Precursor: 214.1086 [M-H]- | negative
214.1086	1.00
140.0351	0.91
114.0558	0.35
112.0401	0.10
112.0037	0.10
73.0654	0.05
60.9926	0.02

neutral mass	215.1158
candidate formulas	C10H17NO4 (+0.6 ppm)
formula	C10H17NO4
fragments	140.0351 C6H6NO3-, 114.0558 C5H8NO2-, 112.0401 C5H6NO2-, 112.0037 C4H2NO3-, 73.0654 C4H9O-
name	N-Boc-D-proline
smiles	CC(C)(C)OC(=O)N1CCCC1C(=O)O
instrument	Orbitrap ID-X
collision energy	20% (normalized)
